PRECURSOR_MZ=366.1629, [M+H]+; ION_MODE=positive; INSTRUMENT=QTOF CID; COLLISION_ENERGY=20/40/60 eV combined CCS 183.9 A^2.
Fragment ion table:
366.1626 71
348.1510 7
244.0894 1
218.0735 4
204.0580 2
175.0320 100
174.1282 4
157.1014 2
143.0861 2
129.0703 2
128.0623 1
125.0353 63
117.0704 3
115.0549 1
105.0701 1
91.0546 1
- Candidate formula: C18H21F2N3O3
- SMILES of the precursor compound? Cn1nc(C(=O)N2CCC(c3ccccc3)C(CO)C2)cc1OC(F)F
